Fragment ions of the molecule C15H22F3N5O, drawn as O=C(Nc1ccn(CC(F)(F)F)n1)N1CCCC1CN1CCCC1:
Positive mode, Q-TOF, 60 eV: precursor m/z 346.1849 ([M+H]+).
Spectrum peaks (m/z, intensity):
strong (>30%): 84.081
medium (5-30%): 122.036 172.033 192.039
weak (<5%): 72.082 82.066 275.110
